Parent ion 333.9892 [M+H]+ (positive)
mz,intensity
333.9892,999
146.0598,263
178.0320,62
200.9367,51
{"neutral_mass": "332.9823", "formula": "C15H12BrNOS", "smiles": "c12ccccc1nc(CCSc1ccc(Br)cc1)o2", "instrument": "Orbitrap ID-X", "collision_energy": "NCE 20%"}
